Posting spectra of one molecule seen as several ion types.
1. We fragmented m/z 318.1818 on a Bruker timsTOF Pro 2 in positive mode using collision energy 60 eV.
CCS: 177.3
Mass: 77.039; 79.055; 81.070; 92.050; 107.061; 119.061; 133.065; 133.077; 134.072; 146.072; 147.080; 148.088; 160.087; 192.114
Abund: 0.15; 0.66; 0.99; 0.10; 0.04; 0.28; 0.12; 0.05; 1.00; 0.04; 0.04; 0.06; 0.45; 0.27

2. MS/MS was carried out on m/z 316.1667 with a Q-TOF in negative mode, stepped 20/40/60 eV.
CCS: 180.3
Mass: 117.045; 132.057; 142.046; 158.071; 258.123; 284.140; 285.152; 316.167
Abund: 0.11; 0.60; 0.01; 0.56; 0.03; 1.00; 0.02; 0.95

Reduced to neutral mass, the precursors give 317.1745 from 318.1818 as [M+H]+; 317.1740 from 316.1667 as [M-H]-.
FORMULA	C17H23N3O3
FRAGMENTS	from the [M+H]+ precursor, 160.087 C9H10N3+, 134.072 C7H8N3+, 119.061 C7H7N2+, 81.070 C6H9+, 79.055 C6H7+
SMILES	COCCn1c(NC(=O)C2CCC(O)CC2)nc2ccccc21
